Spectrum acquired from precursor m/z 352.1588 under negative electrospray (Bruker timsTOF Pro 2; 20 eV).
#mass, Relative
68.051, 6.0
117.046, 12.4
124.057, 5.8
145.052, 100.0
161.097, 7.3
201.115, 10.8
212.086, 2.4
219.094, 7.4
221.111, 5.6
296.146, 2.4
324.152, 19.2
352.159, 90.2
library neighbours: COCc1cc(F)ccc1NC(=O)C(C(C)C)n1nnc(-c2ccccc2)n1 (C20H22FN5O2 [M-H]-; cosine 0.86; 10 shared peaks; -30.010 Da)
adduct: [M-H]-
formula: C19H20FN5O
smiles: Cc1ccc(F)cc1NC(=O)C(C(C)C)n1nnc(-c2ccccc2)n1
name: N-(5-fluoro-2-methylphenyl)-3-methyl-2-(5-phenyl-2H-1,2,3,4-tetrazol-2-yl)butanamide
